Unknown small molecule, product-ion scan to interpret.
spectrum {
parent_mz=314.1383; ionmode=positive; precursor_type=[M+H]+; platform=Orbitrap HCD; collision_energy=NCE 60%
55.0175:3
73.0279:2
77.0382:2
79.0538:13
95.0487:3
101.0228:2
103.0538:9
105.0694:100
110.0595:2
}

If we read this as [M+H]+, the neutral should be 314.1383 - 1.0073 = 313.1310 Da.
Of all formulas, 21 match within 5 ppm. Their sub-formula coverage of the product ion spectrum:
C18H19NO4 -1.2 ppm, 100%
C13H20ClN5O2 +1.5 ppm, 99%
C12H20N5O3P +2.1 ppm, 100%
C11H16FN7O3 +3.7 ppm, 100%
C15H20FNO5 -4.9 ppm, 100%
Coverage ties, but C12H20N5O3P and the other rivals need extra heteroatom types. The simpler C18H19NO4 is right (-1.2 ppm; RDBE 10).
How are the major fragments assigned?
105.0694 C8H9+, loss of C10H11NO4
103.0538 C8H7+, loss of C10H13NO4
79.0538 C6H7+, loss of C12H13NO4
Substructures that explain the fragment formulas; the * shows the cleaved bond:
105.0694 *CCc1ccccc1
103.0538 *CCc1ccccc1
79.0538 *c1ccccc1
Formula C18H19NO4 - structure c1ccccc1CCOc1cccc(NC(=O)CCC(=O)O)c1.
